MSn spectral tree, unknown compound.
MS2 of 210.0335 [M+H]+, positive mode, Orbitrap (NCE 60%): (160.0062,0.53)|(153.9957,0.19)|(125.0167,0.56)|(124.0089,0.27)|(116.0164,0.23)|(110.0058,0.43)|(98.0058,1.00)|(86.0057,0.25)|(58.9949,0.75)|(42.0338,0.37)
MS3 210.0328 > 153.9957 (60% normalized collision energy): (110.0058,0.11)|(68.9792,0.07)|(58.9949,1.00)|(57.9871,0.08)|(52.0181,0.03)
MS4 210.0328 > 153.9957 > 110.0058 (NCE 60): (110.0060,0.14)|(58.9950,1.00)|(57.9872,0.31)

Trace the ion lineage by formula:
C8H8N3O2S+ -(C2H4N2)-> C6H4NO2S+ -(CO2)-> C5H4NS+
Based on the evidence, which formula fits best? C8H7N3O2S
Molecular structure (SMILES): Cn1cc(-c2ncc(C(=O)O)s2)cn1
